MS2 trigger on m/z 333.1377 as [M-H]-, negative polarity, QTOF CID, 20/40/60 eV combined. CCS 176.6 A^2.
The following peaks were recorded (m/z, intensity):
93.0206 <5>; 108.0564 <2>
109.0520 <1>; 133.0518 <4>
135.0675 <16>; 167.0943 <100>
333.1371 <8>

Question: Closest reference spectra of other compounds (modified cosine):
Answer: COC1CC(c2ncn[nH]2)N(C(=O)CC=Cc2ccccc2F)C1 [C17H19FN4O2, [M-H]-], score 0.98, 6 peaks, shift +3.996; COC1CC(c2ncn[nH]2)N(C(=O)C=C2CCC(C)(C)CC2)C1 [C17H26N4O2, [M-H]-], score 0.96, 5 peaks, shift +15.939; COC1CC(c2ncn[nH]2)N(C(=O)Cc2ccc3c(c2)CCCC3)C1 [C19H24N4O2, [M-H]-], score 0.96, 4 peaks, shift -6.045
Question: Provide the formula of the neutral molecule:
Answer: C16H19FN4O3
Question: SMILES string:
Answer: COc1ccc(F)cc1CC(=O)N1CC(OC)CC1c1ncn[nH]1
